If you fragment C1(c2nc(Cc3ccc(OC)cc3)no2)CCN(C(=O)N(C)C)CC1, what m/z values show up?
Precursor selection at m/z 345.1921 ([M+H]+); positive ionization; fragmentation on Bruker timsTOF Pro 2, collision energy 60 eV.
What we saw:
121.0652 100 C8H9O+
72.0444 27 C3H6NO+
174.0428 22 C9H6N2O2+
146.0501 17
77.0386 17 C6H5+
147.0683 16 C7H7N4+
91.0542 15 C7H7+
158.0481 13 C9H6N2O+
CCS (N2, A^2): 177.4
